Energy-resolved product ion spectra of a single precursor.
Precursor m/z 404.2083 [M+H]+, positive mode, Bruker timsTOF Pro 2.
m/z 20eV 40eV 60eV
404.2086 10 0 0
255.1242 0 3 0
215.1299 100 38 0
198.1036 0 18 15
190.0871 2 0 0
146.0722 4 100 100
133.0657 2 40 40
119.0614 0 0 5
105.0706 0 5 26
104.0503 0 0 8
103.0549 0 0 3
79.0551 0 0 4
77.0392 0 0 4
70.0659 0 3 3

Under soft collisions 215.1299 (C12H15N4+) leads; under hard collisions 146.0722 (C8H8N3+) leads.
formula: C23H25N5O2
smiles: n1c(-c2ccccc2)n[nH]c1C1CCCN1C(=O)CNC(=O)c1cc(C)cc(C)c1
